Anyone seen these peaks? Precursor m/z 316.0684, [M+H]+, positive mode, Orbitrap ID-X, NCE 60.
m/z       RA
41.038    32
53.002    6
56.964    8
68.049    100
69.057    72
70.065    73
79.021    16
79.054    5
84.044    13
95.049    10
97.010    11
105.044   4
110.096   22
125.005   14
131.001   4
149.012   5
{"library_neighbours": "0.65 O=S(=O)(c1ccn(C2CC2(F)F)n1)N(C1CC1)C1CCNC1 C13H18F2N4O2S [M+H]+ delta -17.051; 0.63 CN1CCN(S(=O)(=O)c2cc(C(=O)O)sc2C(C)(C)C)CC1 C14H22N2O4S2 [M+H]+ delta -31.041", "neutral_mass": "315.0599", "formula": "C13H17NO4S2", "fragments": "41.038 C3H5+", "smiles": "O=S(=O)(c1ccccc1)C1CCN(S(=O)(=O)C2CC2)C1"}
